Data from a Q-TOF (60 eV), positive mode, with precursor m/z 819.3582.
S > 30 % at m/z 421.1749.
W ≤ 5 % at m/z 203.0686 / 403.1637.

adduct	[2M+Na]+
formula	C22H26N2O5
smiles	c1cccc(CCC(=O)N(CC)CC(=O)Nc2ccc3c(c2)OCCO3)c1OC
name	N-{[(2,3-dihydro-1,4-benzodioxin-6-yl)carbamoyl]methyl}-N-ethyl-3-(2-methoxyphenyl)propanamide
